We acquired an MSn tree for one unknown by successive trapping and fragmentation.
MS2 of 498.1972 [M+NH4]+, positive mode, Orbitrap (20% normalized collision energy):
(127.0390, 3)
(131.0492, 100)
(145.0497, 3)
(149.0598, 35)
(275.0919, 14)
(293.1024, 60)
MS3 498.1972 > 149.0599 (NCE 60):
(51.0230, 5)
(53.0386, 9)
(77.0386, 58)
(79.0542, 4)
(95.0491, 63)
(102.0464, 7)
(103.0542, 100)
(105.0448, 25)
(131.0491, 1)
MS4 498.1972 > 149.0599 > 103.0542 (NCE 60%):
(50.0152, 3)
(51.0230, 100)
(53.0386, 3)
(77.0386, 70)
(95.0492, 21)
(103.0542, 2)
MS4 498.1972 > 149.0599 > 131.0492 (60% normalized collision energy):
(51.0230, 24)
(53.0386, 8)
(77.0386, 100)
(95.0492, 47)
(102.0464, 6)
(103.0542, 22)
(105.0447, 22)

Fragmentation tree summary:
C23H32NO11+ -(C14H23NO9)-> C9H9O2+ -(CH2O2)-> C8H7+
C23H32NO11+ -(C14H23NO9)-> C9H9O2+ -(H2O)-> C9H7O+
formula	C23H28O11
class	Lipids and lipid-like molecules > Fatty Acyls > Fatty acyl glycosides
smiles	COC(=O)C1=CC(O)C(O)C(OC2OC(COC(=O)C=Cc3ccccc3)C(O)C(O)C2O)C1
